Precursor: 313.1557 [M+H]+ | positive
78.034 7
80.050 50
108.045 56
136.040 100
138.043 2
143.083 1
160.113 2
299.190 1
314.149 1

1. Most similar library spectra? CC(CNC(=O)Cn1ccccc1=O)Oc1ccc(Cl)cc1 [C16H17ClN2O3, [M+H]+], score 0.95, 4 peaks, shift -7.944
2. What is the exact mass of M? 312.1474
3. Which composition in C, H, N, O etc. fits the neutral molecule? C18H20N2O3
4. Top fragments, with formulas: 136.040 C7H6NO2+, 108.045 C6H6NO+, 80.050 C5H6N+, 78.034 C5H4N+
5. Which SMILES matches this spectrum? O=C(Cn1ccccc1=O)Nc1cccc(OC2CCCC2)c1
6. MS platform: Bruker timsTOF Pro 2
7. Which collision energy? 20/40/60 eV combined
